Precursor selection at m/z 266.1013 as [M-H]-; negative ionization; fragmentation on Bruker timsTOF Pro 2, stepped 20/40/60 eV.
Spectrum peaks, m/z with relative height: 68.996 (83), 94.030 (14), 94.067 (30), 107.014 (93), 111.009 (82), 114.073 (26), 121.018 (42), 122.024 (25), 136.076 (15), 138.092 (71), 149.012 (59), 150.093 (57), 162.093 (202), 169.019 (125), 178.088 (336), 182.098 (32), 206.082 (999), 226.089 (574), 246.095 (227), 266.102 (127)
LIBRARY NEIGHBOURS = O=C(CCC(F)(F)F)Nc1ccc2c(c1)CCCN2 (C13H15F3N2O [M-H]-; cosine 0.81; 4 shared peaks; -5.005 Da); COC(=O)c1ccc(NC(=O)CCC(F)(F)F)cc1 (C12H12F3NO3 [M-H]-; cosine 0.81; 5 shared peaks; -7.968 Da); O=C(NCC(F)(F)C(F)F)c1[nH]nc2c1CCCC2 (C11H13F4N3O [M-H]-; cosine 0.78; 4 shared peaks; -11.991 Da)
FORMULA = C11H16F3NO3
PRECURSOR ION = C11H15F3NO3-
FRAGMENTS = 226.089 C11H13FNO3-; 206.082 C11H12NO3-; 178.088 C10H12NO2-
SMILES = CCCCN(CC(F)(F)F)C(=O)C1CC1C(=O)O
